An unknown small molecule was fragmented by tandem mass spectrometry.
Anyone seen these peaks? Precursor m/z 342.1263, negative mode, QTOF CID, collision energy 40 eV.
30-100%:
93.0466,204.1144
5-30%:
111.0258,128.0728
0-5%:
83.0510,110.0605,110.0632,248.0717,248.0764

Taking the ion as [M-H]-, the neutral mass is 342.1263 + 1.0073 = 343.1336 Da.
57 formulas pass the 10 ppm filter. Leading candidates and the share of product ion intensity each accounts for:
C18H18FN3O3 +1.0 ppm, 100%
C15H19F2N3O4 -2.3 ppm, 100%
C18H21N3O2S -5.5 ppm, 100%
C11H15F2N9O2 +5.5 ppm, 100%
C18H18FN3O3 and C15H19F2N3O4 tie on the fragments. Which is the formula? C18H18FN3O3 (+1.0 ppm, RDBE 11).
MS2 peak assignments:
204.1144 C11H14N3O-, loss of C7H3FO2
111.0258 C6H4FO-, loss of C12H13N3O2
110.0605 C6H8NO-, loss of C12H9FN2O2
83.0510 C5H7O-, loss of C13H10FN3O2
Substructures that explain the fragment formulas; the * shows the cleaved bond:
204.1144 *N1CCCC(C(=O)Nc2ccccn2)C1
111.0258 *c1ccc(O)c(F)c1
Output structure O=C(Nc1ccccn1)C1CCCN(C(=O)c2ccc(O)c(F)c2)C1, formula C18H18FN3O3.
